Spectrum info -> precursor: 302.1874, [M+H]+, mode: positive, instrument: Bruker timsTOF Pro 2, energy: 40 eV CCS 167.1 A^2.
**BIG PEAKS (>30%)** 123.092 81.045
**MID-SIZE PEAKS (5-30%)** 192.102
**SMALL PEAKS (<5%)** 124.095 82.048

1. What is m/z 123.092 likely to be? C7H11N2+
2. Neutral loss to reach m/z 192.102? C6H10N2
3. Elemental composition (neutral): C17H23N3O2
4. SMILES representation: CC(C)n1ccnc1CN(C)CC1COc2ccccc2O1
